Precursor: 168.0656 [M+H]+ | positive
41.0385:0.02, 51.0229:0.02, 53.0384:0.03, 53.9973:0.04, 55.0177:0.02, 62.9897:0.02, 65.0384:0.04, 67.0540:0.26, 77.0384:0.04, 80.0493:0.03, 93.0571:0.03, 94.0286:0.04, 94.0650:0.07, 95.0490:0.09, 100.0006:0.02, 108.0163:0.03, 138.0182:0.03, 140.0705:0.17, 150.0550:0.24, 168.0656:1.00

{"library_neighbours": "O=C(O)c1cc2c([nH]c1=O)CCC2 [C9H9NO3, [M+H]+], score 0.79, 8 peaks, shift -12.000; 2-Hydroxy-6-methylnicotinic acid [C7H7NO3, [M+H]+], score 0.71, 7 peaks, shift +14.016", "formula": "C8H9NO3", "groups": "carboxylic acid, pyridine", "smiles": "CCc1c[nH]c(=O)c(C(=O)O)c1", "instrument": "Orbitrap ID-X, MSn scans merged into one pseudo-MS2", "collision_energy": "stepped or merged NCE 15/20/40/45/60"}
